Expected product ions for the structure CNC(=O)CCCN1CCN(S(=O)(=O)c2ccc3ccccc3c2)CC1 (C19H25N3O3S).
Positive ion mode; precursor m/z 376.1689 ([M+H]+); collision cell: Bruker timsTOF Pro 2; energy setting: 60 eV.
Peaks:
100.0764   1.00
125.1082   0.10
127.0551   0.09
99.0921   0.08
112.0764   0.03
Ion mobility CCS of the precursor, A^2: 194.2
